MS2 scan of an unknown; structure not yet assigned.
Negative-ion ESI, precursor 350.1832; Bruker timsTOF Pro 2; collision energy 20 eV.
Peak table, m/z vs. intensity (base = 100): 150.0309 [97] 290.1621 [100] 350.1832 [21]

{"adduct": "[M+HCOO]-", "precursor_ion": "C16H24N5O4-", "fragments": "290.1621 C14H20N5O2-, 150.0309 C6H4N3O2-", "formula": "C15H23N5O2", "groups": "methoxy, tertiary amine, urea, pyrrolidine, pyrimidine", "smiles": "CN1CCC2(CCN(C(=O)NCc3nccc(OC)n3)C2)C1"}
